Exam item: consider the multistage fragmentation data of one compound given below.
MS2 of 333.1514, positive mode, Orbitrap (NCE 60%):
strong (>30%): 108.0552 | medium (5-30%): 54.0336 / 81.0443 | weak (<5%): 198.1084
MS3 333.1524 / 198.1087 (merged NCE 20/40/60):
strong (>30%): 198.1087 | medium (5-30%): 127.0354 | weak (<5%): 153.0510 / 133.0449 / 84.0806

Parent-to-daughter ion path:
C17H19F2N4O+, minus C6H5N3O gives C11H14F2N+
{"adduct": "[M+H]+", "formula": "C17H18F2N4O", "smiles": "O=C(C1NCc2[nH]ncc21)N1CCC(c2cccc(F)c2F)CC1"}
